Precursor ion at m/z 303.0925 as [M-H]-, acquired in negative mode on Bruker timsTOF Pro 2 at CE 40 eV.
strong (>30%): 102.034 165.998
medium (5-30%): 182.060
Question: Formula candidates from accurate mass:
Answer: C14H16N4O2S (+1.2 ppm), C13H18ClFN2O3 (+2.6 ppm), C11H20ClF3N2S (+3.3 ppm); 50 CHNOPSFCl formulas within 10 ppm
Question: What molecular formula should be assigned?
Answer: C14H16N4O2S
Question: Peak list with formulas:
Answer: 165.998 C7H4NO2S-, 102.034 C7H4N-
Question: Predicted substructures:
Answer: nitrile, sulfonamide, benzene ring, pyrazole
Question: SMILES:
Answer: CC(C)CN(c1cn[nH]c1)S(=O)(=O)c1cccc(C#N)c1
